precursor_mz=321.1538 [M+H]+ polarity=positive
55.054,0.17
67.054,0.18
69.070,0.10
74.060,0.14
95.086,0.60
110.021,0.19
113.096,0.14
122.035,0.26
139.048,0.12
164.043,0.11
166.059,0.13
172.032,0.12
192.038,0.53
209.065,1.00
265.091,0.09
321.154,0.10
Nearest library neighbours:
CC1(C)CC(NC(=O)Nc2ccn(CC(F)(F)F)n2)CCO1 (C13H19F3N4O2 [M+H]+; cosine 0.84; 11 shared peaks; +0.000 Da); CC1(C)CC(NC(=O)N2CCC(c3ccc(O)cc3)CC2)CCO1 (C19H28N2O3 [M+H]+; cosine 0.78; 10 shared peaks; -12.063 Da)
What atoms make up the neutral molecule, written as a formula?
C13H19F3N4O2
Total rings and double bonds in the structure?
5
Candidate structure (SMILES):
CC1(C)CC(NC(=O)Nc2cnn(CC(F)(F)F)c2)CCO1
MS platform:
Orbitrap ID-X, MSn scans merged into one pseudo-MS2
CE:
merged NCE 15/20/40/60
